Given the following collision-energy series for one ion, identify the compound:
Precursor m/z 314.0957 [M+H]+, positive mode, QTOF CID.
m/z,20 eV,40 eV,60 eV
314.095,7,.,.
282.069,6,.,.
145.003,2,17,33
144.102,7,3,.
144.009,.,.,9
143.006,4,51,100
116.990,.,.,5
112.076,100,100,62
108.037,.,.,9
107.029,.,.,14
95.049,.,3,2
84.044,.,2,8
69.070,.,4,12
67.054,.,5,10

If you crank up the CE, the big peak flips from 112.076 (C6H10NO+) to 143.006 (C7H5ClF+).
fragments: 143.006 C7H5ClF+; 112.076 C6H10NO+; 107.029 C7H4F+; 69.070 C5H9+
formula: C15H17ClFNO3
smiles: COC(=O)C1CCC(NC(=O)Cc2c(F)cccc2Cl)C1
